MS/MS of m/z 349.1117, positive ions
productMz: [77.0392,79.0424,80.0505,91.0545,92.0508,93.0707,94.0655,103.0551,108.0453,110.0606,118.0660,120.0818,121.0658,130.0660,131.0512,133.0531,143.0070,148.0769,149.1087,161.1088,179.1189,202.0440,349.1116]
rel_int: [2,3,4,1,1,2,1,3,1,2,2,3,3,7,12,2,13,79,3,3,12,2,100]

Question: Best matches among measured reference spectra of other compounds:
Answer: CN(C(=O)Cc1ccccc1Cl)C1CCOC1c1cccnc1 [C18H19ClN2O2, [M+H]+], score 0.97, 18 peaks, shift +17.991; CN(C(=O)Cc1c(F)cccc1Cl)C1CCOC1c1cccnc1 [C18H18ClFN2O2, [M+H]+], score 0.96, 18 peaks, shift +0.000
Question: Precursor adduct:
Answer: [M+H]+
Question: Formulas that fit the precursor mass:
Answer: C18H18ClFN2O2 (+1.0 ppm), C14H20O10 (-3.5 ppm), C14H11F3N8 (-4.2 ppm), C10H19ClF2N4O5 (+9.2 ppm); 95 CHNOPSFCl formulas within 10 ppm
Question: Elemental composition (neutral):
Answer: C18H18ClFN2O2
Question: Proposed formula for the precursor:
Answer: C18H19ClFN2O2+
Question: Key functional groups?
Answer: amide; benzene ring; pyridine; aryl fluoride; aryl chloride
Question: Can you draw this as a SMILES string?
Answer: CN(C(=O)Cc1ccc(F)cc1Cl)C1CCOC1c1cccnc1
Question: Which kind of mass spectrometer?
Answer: Bruker timsTOF Pro 2
Question: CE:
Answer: stepped 20/40/60 eV
Question: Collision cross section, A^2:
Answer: 176.2
